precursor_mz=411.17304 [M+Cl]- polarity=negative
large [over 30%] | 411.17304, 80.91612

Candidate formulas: C19H29N4O2P (+2.2 ppm), C10H27ClF2N10O (+2.8 ppm), C10H30ClFN10S (-3.1 ppm), C22H29FO4 (-3.6 ppm), C13H31F2N4O4P (-3.9 ppm); 26 CHNOPSFCl formulas within 5 ppm
Proposed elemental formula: C22H29FO4
MS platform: Orbitrap ID-X
Collision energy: NCE 20%
